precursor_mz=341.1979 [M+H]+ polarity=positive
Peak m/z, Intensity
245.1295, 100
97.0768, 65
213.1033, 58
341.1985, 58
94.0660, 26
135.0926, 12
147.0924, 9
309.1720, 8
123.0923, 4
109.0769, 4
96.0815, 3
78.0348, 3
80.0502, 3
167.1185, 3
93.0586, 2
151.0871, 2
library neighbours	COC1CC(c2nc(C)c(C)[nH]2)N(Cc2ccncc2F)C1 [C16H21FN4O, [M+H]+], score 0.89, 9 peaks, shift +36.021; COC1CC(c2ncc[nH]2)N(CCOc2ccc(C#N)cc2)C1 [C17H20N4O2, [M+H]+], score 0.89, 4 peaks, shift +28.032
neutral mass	340.1899
formula	C19H24N4O2
name	4-{2-[(2S,4R)-2-(4,5-dimethyl-1H-imidazol-2-yl)-4-methoxypyrrolidin-1-yl]ethoxy}benzonitrile
smiles	COC1CC(c2nc(C)c(C)[nH]2)N(CCOc2ccc(C#N)cc2)C1
instrument	Bruker timsTOF Pro 2
collision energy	stepped 20/40/60 eV
ccs	184.7
